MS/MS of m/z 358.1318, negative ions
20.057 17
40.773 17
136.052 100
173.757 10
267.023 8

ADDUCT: [M-H]-
FORMULA: C17H18FN5O3
SMILES: Cn1c(=O)n(C)c(=O)c2c1ncn2CC(=O)NC(C)c1ccc(F)cc1
NAME: 2-(1,3-dimethyl-2,6-dioxo-2,3,6,7-tetrahydro-1H-purin-7-yl)-N-[1-(4-fluorophenyl)ethyl]acetamide
INSTRUMENT: Bruker timsTOF Pro 2
COLLISION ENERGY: 20 eV
CCS: 196.4
